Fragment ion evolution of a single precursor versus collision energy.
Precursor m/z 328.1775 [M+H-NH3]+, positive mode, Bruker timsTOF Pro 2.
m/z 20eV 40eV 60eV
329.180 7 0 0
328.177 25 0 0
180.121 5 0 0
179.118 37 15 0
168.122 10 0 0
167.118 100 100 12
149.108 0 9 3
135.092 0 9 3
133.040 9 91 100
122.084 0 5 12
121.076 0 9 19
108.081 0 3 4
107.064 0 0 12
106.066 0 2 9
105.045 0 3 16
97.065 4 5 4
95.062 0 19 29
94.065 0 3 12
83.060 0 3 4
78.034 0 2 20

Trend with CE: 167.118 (C9H15N2O+) dominant early, 133.040 (C7H5N2O+) dominant late.
- MS2 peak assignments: 179.118 C10H15N2O+, 167.118 C9H15N2O+, 133.040 C7H5N2O+, 122.084 C7H10N2+, 121.076 C7H9N2+, 105.045 C6H5N2+, 95.062 C5H7N2+, 94.065 C6H8N+
- Empirical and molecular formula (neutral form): C17H24N6O2
- Proposed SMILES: CN1CCOC(CNC(=O)c2cc(C3CC3)[nH]n2)C1c1cncn1C
